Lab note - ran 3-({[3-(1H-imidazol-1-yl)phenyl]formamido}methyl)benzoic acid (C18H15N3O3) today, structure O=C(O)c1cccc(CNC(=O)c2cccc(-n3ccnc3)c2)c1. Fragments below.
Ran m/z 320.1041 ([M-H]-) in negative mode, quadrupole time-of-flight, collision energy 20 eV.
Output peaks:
320.1046:100 276.1154:98 143.0622:52 104.0505:19 132.0457:8
CCS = 180.5
